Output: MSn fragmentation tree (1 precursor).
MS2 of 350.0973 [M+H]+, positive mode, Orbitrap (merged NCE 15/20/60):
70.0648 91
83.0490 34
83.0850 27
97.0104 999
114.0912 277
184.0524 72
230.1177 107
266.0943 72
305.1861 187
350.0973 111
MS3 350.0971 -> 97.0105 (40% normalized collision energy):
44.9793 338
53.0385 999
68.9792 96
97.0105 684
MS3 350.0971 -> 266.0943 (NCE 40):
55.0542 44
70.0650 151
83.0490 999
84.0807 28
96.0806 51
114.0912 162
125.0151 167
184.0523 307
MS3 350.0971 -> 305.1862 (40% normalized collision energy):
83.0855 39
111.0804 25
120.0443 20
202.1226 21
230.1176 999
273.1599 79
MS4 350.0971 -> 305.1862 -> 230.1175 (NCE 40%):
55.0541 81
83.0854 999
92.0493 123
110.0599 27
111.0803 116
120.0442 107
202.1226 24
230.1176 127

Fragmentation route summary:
C18H21ClNO2S+ -(C13H16ClNO2)-> C5H5S+
C18H21ClNO2S+ -(C4H4S)-> C14H17ClNO2+
Q: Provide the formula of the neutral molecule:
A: C18H20ClNO2S
Q: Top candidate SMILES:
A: c1ccc(Cl)c(CC(=O)N(Cc2cccs2)C2CCOCC2)c1
